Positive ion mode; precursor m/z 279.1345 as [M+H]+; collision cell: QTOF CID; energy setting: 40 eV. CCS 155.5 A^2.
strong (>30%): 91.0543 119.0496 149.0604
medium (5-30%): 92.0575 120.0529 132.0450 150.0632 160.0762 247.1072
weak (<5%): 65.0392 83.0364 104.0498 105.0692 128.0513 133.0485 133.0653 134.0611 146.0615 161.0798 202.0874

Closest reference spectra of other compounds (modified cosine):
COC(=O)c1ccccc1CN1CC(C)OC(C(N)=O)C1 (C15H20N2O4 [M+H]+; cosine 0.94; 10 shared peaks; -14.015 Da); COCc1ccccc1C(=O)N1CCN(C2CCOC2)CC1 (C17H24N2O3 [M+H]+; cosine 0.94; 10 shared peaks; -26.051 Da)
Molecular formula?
C14H18N2O4
Key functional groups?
amide; methoxy; benzene ring; morpholine
Structure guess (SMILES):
COCc1ccccc1C(=O)N1CCOC(C(N)=O)C1
Give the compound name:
4-[2-(methoxymethyl)benzoyl]morpholine-2-carboxamide
